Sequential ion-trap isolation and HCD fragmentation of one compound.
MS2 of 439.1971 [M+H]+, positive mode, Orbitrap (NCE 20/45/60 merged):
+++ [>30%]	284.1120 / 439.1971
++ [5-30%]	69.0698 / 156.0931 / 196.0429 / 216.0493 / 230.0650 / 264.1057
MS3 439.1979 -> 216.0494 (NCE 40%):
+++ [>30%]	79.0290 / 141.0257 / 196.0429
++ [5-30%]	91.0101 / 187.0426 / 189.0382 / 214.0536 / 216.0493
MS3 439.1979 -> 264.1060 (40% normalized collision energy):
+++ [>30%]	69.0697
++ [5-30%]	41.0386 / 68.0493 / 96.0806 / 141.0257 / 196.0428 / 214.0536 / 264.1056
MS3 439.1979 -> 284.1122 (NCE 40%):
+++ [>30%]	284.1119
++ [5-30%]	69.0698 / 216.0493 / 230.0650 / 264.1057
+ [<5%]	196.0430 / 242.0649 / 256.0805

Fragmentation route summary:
C19H23F4N8+ -(C12H18FN3)-> C7H5F3N5+
C19H23F4N8+ -(C7H11F2N3)-> C12H12F2N5+
C19H23F4N8+ -(C7H10FN3)-> C12H13F3N5+
Q: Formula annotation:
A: C19H22F4N8
Q: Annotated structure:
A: CCc1ncnc(N(C)CC2CCN(c3ccc4nnc(C(F)(F)F)n4n3)CC2)c1F
